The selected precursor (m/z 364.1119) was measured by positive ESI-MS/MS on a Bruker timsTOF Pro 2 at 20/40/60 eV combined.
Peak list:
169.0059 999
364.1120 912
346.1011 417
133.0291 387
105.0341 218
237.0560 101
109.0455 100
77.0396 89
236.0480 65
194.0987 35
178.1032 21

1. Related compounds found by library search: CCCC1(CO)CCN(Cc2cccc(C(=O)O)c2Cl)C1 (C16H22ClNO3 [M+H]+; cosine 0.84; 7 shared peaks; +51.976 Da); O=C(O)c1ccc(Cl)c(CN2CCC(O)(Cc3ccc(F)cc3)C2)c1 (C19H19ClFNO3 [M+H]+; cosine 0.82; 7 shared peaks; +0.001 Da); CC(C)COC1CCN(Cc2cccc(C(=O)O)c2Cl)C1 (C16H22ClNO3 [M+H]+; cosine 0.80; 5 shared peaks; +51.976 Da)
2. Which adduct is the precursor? [M+H]+
3. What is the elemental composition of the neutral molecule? C19H19ClFNO3
4. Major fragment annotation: 346.1011 C19H18ClFNO2+, 194.0987 C11H13FNO+, 109.0455 C7H6F+
5. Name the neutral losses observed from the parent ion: H2O (water) to 346.1011
6. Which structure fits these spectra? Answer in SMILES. O=C(O)c1cccc(CN2CCC(O)(Cc3ccc(F)cc3)C2)c1Cl
7. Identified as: 2-chloro-3-({3-[(4-fluorophenyl)methyl]-3-hydroxypyrrolidin-1-yl}methyl)benzoic acid
